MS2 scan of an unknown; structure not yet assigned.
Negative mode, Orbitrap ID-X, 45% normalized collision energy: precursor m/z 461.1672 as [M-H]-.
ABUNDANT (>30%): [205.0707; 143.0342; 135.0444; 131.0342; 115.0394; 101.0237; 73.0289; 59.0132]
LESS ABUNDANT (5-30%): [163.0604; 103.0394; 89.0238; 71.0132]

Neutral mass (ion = [M-H]-): 461.1672 + 1.0073 = 462.1745 Da.
129 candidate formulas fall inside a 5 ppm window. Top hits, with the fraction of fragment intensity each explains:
C21H34O7S2 -0.3 ppm, 100%
C16H27ClN8O6 +0.6 ppm, 100%
C15H27N8O7P +1.0 ppm, 100%
C21H26N4O8 -1.3 ppm, 100%
C20H30O12 +1.6 ppm, 100%
Candidate C20H30O12 preferred (+1.6 ppm, RDBE 6); candidates such as C21H34O7S2 achieve the same coverage only with more heteroatom kinds.
With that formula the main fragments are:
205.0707 C8H13O6-, loss of C12H16O6
143.0342 C6H7O4-, loss of C14H22O8
135.0444 C8H7O2-, loss of C12H22O10
131.0342 C5H7O4-, loss of C15H22O8
115.0394 C5H7O3-, loss of C15H22O9
101.0237 C4H5O3-, loss of C16H24O9
73.0289 C3H5O2-, loss of C17H24O10
71.0132 C3H3O2-, loss of C17H26O10
59.0132 C2H3O2-, loss of C18H26O10; acetate or sugar cross-ring ion
Fragment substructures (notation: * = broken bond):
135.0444 *CCc1ccc(O)c(O)c1
115.0394 *C(C)C(O)C(O)C(*)O
101.0237 *OC(C)C(O)C(*)O
73.0289 *OC(C)C(*)O
Taken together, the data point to Forsythoside E (C20H30O12; CC1OC(OCC2OC(OCCc3ccc(O)c(O)c3)C(O)C(O)C2O)C(O)C(O)C1O).
WARNING: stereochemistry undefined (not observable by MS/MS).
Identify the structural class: Organic oxygen compounds > Organooxygen compounds
Typical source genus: Forsythia
